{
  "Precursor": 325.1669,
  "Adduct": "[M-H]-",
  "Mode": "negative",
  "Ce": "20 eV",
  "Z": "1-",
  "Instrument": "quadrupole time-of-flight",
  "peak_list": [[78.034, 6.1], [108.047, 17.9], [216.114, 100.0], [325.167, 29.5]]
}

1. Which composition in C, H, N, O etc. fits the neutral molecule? C18H22N4O2
2. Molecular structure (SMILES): O=C(c1[nH]nc2c1CCCC2)N1CCC(OCc2ccncc2)C1
